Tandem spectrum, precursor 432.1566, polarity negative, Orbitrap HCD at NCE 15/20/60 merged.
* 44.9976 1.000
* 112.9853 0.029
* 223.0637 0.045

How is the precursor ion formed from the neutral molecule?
[M+HCOO]-
Identify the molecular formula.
C23H21N3O3
Label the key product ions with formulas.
223.0637 C14H9NO2-, 44.9976 CHO2-
Structure, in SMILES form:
c1(C(=O)N2CCCC3(C2)OC(=O)c2ccccc23)ccc(Cn2ccnc2)cc1
